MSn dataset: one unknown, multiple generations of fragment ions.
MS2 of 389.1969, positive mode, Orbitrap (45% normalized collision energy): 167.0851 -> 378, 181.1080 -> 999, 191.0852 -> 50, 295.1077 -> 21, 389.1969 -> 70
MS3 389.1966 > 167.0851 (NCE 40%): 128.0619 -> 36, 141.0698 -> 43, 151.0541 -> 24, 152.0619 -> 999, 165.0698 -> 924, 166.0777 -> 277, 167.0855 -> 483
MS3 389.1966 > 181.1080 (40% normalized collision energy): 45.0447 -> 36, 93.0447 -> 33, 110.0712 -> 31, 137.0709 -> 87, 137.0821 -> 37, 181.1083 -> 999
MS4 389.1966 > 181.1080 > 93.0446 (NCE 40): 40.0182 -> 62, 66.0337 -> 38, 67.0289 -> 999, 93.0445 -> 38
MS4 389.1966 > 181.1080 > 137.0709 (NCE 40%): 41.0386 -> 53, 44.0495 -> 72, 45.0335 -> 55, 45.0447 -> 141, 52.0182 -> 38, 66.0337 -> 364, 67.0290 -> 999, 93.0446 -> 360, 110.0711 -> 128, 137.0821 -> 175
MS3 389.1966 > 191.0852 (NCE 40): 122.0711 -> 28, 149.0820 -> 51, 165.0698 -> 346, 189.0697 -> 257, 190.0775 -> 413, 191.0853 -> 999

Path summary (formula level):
C23H25N4O2+ -(C10H14N4O2)-> C13H11+
C23H25N4O2+ -(C15H12O)-> C8H13N4O+ -(CH4N2)-> C7H9N2O+
C23H25N4O2+ -(C8H14N4O2)-> C15H11+
1. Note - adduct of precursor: [M+H]+
2. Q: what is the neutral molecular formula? C23H24N4O2
3. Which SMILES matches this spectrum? O=C(CC(c1ccccc1)c1ccccc1)Nc1cc(N2CCOCC2)ncn1
